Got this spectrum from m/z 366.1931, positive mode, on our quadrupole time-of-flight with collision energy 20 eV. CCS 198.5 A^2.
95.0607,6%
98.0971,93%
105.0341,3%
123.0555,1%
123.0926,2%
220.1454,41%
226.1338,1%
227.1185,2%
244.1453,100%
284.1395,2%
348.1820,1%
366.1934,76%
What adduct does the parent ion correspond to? [M+H]+. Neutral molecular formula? C20H23N5O2. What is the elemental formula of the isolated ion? C20H24N5O2+. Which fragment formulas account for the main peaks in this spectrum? 244.1453 C14H18N3O+; 220.1454 C12H18N3O+; 105.0341 C7H5O+; 98.0971 C6H12N+; 95.0607 C5H7N2+. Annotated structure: Cn1cc(CC(=O)N2CCCCCC2c2noc(-c3ccccc3)n2)cn1.
